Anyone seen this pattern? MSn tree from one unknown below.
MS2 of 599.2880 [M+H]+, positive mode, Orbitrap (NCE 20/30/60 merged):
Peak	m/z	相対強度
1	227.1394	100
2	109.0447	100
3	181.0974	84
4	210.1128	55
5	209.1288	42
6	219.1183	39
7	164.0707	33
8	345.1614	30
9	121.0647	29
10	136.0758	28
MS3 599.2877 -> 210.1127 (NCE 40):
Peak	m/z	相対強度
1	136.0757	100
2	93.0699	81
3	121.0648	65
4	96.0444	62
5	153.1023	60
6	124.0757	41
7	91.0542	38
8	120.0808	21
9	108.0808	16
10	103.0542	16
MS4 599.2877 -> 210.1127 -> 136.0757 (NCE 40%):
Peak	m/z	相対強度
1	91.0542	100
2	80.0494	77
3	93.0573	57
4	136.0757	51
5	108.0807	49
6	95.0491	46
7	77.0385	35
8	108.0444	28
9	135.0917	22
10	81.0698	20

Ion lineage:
C31H40FN4O7+ -(C20H24FN3O4)-> C11H16NO3+ -(C3H6O2)-> C8H10NO+
Q: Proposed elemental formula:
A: C31H39FN4O7
Q: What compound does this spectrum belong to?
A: Rupintrivir
Q: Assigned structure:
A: CCOC(=O)C=CC(CC1CCNC1=O)NC(=O)C(CC(=O)C(NC(=O)c1cc(C)on1)C(C)C)Cc1ccc(F)cc1
